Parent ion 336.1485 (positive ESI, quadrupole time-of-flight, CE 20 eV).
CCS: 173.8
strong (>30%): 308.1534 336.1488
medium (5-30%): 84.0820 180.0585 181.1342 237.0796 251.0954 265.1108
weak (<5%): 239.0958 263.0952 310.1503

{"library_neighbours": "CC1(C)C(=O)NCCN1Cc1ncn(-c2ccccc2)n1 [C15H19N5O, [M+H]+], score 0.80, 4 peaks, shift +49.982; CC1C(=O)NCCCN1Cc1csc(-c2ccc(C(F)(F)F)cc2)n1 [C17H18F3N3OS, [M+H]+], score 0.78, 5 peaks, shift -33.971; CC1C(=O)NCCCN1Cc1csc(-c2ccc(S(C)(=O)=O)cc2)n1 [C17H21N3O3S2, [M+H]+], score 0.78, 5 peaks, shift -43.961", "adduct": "[M+H]+", "formula": "C17H22ClN3O2", "fragments": "308.1534 C16H23ClN3O+, 265.1108 C14H18ClN2O+, 251.0954 C13H16ClN2O+, 239.0958 C12H16ClN2O+, 237.0796 C12H14ClN2O+, 181.1342 C10H17N2O+, 180.0585 C10H11ClN+, 84.0820 C5H10N+", "rdbe": "8", "groups": "lactam, tertiary amine, benzene ring, aryl chloride", "smiles": "CN1CCCN(C2CCCN(c3ccccc3Cl)C2=O)CC1=O", "name": "4-[1-(2-chlorophenyl)-2-oxopiperidin-3-yl]-1-methyl-1,4-diazepan-2-one"}
